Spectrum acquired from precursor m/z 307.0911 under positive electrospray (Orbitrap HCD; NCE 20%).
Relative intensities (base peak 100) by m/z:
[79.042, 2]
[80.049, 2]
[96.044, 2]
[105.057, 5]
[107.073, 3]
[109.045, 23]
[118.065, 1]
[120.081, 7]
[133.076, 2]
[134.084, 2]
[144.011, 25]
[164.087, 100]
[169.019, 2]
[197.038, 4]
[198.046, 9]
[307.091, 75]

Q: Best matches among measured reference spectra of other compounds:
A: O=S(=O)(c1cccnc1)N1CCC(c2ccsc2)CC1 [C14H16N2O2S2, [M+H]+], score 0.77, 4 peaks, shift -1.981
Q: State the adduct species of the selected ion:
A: [M+H]+
Q: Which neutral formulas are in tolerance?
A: C15H15FN2O2S (0.0 ppm), C15H12F6 (-1.6 ppm), C7H19FN4O4S2 (+2.1 ppm), C8H15FN8S2 (-2.3 ppm), C10H10F4N6O (-4.6 ppm); 29 CHNOPSFCl formulas within 5 ppm
Q: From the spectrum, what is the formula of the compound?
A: C15H15FN2O2S
Q: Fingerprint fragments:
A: 109.045 = fluorobenzyl
Q: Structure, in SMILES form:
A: c1(S(=O)(=O)N(Cc2ccc(F)cc2)C2CC2)cccnc1
